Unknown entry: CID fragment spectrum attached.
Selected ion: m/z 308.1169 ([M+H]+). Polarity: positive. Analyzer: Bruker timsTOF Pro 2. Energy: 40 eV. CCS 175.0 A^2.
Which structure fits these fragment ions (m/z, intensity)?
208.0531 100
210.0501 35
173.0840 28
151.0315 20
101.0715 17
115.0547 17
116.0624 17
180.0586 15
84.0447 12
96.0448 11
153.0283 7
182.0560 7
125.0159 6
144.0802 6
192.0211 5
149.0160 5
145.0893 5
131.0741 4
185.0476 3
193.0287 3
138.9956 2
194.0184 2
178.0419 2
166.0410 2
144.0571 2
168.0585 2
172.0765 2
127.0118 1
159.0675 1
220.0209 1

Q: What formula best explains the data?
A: C15H18ClN3O2
Q: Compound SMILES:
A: CN1C(=O)CC(NC(=O)N2CCC2)C1c1ccc(Cl)cc1
